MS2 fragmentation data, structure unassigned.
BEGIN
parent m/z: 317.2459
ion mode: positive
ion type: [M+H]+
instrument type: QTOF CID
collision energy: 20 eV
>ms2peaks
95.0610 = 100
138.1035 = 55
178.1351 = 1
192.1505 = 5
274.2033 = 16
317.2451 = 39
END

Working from [M+H]+: M = 317.2459 - 1.0073 = 316.2386 Da.
Q: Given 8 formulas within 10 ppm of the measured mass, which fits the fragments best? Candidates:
C14H29FN6O -0.2 ppm, 97%
C17H28N6 +3.4 ppm, 100%
C21H32O2 -5.1 ppm, 35%
C14H32N6S -7.2 ppm, 88%
C16H32N2O4 +7.6 ppm, 40%
Formula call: C17H28N6 | +3.4 ppm | RDBE 7
Fragment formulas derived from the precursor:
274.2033 C15H24N5+, loss of C2H5N
192.1505 C11H18N3+, loss of C6H11N3
138.1035 C7H12N3+, loss of C10H17N3
95.0610 C5H7N2+, loss of C12H22N4
Rough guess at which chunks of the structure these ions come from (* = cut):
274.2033 *CCC(CN(C)Cc1cnn(C)c1)C(*)c1ccnn1C
192.1505 *CC1CCCN(C)C1c1ccnn1C
138.1035 *CN(C)Cc1cnn(C)c1
95.0610 *Cc1cnn(C)c1
Compound: CN(Cc1cnn(C)c1)CC1CCCN(C)C1c1ccnn1C; Formula: C17H28N6
